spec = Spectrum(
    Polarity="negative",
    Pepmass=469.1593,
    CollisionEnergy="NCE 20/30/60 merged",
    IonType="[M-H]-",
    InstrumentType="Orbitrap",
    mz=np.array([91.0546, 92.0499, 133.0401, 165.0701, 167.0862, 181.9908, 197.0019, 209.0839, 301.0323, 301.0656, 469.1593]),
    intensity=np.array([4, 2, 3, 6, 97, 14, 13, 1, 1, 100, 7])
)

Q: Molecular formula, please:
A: C28H26N2O3S
Q: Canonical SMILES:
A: O=C(Nc1ccc(S(=O)(=O)NCCc2ccccc2)cc1)C(c1ccccc1)c1ccccc1
